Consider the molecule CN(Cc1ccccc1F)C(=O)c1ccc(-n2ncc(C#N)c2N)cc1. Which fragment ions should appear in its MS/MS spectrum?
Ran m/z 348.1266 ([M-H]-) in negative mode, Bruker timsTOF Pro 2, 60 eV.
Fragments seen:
90.0093	100	C4N3-
116.0386	15
182.0593	7
172.0516	6
64.0064	2	C3N2-
